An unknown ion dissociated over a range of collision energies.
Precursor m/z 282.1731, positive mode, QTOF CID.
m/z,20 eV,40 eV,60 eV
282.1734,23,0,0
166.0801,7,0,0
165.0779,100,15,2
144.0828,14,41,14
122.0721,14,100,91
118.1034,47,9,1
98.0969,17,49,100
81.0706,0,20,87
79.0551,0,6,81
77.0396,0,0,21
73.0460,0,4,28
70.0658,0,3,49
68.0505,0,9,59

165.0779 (C7H9N4O+) dominates at low energy and 98.0969 (C6H12N+) at high energy.
Question: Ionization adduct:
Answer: [M+H]+
Question: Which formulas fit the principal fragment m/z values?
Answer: 165.0779 C7H9N4O+; 144.0828 C7H11FNO+; 118.1034 C6H13FN+; 98.0969 C6H12N+; 81.0706 C6H9+; 73.0460 C4H6F+; 70.0658 C4H8N+; 68.0505 C4H6N+
Question: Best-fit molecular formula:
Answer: C13H20FN5O
Question: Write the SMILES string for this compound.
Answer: CC1(F)CCCN(C(=O)NCc2nc(C3CC3)n[nH]2)C1
